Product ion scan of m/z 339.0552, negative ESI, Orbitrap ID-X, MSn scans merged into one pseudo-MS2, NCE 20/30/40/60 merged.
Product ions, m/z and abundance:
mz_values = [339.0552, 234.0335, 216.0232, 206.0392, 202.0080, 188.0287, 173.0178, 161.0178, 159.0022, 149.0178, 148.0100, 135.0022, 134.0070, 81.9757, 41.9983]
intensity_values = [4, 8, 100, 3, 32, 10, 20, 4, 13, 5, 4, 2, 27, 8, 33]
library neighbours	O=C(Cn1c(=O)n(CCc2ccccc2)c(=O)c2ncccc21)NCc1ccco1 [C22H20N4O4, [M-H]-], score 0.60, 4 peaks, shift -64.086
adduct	[M-H]-
formula	C16H12N4O3S
fragments	216.0232 C10H6N3OS-; 202.0080 C9H4N3OS-; 188.0287 C9H6N3S-; 41.9983 CNO-
smiles	O=C(Cn1cnc2c(sc3ncccc32)c1=O)NCc1ccco1
